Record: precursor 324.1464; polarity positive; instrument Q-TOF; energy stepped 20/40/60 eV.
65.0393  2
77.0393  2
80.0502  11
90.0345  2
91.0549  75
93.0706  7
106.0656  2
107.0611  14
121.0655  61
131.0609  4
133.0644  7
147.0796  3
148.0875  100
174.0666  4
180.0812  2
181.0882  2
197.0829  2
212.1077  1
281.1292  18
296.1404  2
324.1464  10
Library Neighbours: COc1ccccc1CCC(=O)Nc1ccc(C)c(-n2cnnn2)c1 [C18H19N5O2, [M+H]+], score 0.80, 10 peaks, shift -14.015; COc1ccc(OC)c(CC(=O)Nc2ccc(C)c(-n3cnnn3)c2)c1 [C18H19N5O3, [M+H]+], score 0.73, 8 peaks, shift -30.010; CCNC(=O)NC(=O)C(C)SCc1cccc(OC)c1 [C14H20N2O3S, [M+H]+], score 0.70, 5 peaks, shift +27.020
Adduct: [M+H]+
Neutral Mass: 323.1382
Candidate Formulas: C11H23Cl2N7 (-0.2 ppm), C17H17N5O2 (+2.8 ppm), C17H25NOS2 (+4.2 ppm), C12H23FN3O4P (-5.9 ppm), C14H21N5O2S (-7.7 ppm); 34 CHNOPSFCl formulas within 10 ppm
Formula: C17H17N5O2
Fragments: 133.0644 C9H9O+; 121.0655 C8H9O+; 91.0549 C7H7+
Groups: amide; methoxy; benzene ring
Smiles: COc1ccccc1CC(=O)Nc1cccc(-n2nnnc2C)c1
